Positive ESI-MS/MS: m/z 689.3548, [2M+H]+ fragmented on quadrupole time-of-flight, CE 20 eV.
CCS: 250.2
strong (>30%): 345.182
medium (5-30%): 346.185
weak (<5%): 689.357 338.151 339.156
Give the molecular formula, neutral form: C19H24N2O4. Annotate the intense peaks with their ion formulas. 345.182 C19H25N2O4+.
